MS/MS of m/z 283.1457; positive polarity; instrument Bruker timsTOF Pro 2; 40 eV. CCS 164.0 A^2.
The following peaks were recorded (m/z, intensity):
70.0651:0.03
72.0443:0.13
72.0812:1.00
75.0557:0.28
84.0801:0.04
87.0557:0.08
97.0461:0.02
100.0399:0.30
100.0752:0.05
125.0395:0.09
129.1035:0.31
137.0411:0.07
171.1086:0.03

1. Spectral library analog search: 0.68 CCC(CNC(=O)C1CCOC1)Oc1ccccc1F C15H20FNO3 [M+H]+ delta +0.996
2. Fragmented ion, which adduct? [M+H]+
3. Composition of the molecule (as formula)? C14H19FN2O3
4. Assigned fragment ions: 129.1035 C6H13N2O+, 100.0399 C4H6NO2+, 72.0812 C4H10N+
5. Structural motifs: amide, benzene ring, aryl fluoride
6. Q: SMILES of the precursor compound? c1ccc(F)cc1OC(CC)CNC(=O)CNC(C)=O
7. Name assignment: 2-acetamido-N-[2-(3-fluorophenoxy)butyl]acetamide
